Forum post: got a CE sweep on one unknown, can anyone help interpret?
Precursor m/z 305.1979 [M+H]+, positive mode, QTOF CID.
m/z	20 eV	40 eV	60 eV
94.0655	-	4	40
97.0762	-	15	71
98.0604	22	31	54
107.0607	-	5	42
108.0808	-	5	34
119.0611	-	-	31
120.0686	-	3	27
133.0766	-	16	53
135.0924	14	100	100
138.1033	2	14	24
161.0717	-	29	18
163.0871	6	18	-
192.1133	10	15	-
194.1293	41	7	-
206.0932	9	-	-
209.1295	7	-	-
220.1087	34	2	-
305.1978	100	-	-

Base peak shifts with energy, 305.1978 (C16H25N4O2+) first, then 135.0924 (C8H11N2+) at the top of the ramp.
fragments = 220.1087 C11H14N3O2+; 194.1293 C10H16N3O+; 192.1133 C10H14N3O+; 163.0871 C9H11N2O+; 161.0717 C9H9N2O+; 138.1033 C7H12N3+; 135.0924 C8H11N2+; 133.0766 C8H9N2+
formula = C16H24N4O2
smiles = CC(C)=CCNC(=O)C1CC(=O)N(C)C1c1cnn(C)c1C
